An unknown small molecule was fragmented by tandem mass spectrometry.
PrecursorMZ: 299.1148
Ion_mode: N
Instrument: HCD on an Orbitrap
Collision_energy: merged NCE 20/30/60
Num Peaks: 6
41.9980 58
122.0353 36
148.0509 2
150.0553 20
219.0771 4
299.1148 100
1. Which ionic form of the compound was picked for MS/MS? [M-H]-
2. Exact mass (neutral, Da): 300.1222
3. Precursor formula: C15H15N4O3-
4. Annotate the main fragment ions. 150.0553 C8H8NO2-, 122.0353 C5H4N3O-, 41.9980 CNO-
5. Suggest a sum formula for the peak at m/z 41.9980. CNO-
6. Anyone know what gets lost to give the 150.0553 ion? C7H7N3O
7. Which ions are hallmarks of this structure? 41.9980 = cyanate
8. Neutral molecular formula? C15H16N4O3
9. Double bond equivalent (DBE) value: 10
10. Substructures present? amide, methoxy, benzene ring
11. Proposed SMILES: COc1cccc(C(=O)NCCNC(=O)c2cnccn2)c1
12. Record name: N-(2-{[(3-methoxyphenyl)carbonyl]amino}ethyl)pyrazine-2-carboxamide
